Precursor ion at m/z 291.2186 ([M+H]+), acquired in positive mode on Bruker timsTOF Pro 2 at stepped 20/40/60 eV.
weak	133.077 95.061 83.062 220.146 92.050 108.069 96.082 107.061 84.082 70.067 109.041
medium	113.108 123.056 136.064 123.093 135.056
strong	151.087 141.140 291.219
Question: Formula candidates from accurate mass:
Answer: C13H27FN4O2 (-1.7 ppm), C16H26N4O (+2.3 ppm), C14H31N2O2P (-3.4 ppm); 8 CHNOPSFCl formulas within 10 ppm
Question: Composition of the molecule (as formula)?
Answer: C16H26N4O
Question: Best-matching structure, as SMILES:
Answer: C1CC(N2CCCC2)CN1C(=O)c1c(C)n[nH]c1C(C)C
